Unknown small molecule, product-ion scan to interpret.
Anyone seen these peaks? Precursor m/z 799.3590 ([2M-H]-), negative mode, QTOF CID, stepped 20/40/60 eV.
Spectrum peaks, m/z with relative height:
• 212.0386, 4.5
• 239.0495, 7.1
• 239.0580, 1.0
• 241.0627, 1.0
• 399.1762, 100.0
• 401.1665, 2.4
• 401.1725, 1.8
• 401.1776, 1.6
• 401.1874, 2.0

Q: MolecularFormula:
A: C22H28N2O3S
Q: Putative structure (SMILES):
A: C1CCC(CNS(=O)(=O)c2ccc(CNC(C)=O)cc2)(c2ccccc2)CC1
